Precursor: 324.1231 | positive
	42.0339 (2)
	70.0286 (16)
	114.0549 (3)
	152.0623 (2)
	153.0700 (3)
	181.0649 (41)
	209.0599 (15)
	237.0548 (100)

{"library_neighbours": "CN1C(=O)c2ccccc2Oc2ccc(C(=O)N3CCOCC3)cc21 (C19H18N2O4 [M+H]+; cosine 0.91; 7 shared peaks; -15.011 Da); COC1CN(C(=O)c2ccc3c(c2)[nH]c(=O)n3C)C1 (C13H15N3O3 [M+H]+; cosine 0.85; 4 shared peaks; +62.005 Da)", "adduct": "[M+H]+", "neutral_mass": "323.1158", "formula": "C19H17NO4", "smiles": "O=C(c1c(-c2ccccc2)oc2ccc(O)cc12)N1CCOCC1", "instrument": "Orbitrap ID-X", "collision_energy": "NCE 60%"}
